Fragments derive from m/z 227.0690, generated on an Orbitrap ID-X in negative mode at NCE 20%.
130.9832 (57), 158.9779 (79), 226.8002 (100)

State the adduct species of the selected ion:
[M+Cl]-
What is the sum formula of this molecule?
C8H16O5
